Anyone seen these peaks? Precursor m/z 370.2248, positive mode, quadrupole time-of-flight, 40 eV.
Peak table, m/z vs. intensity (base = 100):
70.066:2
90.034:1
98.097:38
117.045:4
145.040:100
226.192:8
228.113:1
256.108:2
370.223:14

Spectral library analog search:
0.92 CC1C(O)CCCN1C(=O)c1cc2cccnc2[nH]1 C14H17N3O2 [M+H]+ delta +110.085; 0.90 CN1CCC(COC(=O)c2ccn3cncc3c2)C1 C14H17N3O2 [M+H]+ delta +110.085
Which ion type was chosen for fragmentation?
[M+H]+
Which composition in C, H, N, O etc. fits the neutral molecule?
C20H27N5O2
Interpreted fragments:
226.192 C12H24N3O+; 145.040 C8H5N2O+; 98.097 C6H12N+
Name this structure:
1-(1H-indazole-5-carbonyl)-N-[(1-methylpyrrolidin-2-yl)methyl]piperidine-3-carboxamide
SMILES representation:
O=C(NCC1CCCN1C)C1CCCN(C(=O)c2ccc3[nH]ncc3c2)C1
